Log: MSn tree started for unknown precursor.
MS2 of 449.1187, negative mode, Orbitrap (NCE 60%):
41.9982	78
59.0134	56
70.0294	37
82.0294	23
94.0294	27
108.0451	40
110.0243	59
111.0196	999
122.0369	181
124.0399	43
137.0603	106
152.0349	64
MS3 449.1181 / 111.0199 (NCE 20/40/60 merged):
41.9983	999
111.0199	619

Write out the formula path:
C20H21N2O10-, minus C16H18O8 gives C4H3N2O2-
Question: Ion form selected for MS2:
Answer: [M-H]-
Question: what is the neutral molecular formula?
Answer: C20H22N2O10
Question: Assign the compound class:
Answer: Pyrimidine nucleosides
Question: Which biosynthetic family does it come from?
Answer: Carbohydrates; Nucleosides
Question: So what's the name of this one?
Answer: kipukasin B
Question: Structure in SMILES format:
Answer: COc1cc(O)cc(C)c1C(=O)OC1C(CO)OC(n2ccc(=O)[nH]c2=O)C1OC(C)=O
Question: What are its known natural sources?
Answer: Aspergillus versicolor
